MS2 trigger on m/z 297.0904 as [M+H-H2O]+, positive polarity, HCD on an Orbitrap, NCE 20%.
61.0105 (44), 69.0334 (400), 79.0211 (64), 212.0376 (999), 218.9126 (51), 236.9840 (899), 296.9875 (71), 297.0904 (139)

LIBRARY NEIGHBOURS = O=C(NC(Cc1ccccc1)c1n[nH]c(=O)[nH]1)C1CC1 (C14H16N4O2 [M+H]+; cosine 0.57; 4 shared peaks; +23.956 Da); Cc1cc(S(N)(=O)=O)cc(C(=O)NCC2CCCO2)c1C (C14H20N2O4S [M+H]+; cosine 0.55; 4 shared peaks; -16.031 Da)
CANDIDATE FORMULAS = C13H18N2O5S (+0.1 ppm), C14H11FN6O2 (+3.0 ppm), C10H16F2N2O7 (+3.6 ppm), C14H14N6OS (-4.1 ppm), C16H17F3OS (-4.9 ppm); 29 CHNOPSFCl formulas within 5 ppm
FORMULA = C13H18N2O5S
GROUPS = carboxylic acid; amide; sulfonamide; benzene ring
SMILES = CC(CNC(=O)c1cccc(S(=O)(=O)N(C)C)c1)C(=O)O
